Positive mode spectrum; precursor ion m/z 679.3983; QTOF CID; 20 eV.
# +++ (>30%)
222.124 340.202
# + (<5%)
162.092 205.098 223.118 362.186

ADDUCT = [2M+H]+
FORMULA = C20H25N3O2
GROUPS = amide; urea; benzene ring
SMILES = CC(=O)Nc1cccc(C(C)NC(=O)NC(C)c2ccccc2C)c1
